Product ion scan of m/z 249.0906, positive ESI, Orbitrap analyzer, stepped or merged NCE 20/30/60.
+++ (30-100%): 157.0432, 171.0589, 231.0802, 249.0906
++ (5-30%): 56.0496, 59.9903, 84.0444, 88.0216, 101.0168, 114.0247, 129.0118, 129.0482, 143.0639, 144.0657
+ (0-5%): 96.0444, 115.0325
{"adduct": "[M+H]+", "neutral_mass": "248.0831", "formula": "C9H16N2O4S", "fragments": "231.0802 C9H15N2O3S+, 171.0589 C7H11N2OS+, 157.0432 C6H9N2OS+, 144.0657 C6H10NO3+, 143.0639 C6H11N2S+, 129.0482 C5H9N2S+, 101.0168 C3H5N2S+, 59.9903 CH2NS+", "neutral_losses": "H2O (water) to 231.0802", "class": "Organic oxygen compounds > Organooxygen compounds > Carbohydrates and carbohydrate conjugates", "smiles": "CCNC1=NC2C(OC(CO)C(O)C2O)S1"}
